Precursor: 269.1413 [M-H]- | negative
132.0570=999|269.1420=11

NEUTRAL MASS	270.1481
FORMULA	C15H18N4O
FRAGMENTS	132.0570 C7H6N3-
RDBE	9
GROUPS	urea, pyridine, imidazole
SMILES	CC1CC1C1CC1NC(=O)Nc1ccc2nccn2c1
INSTRUMENT	Bruker timsTOF Pro 2
COLLISION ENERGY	20 eV
CCS	170.6
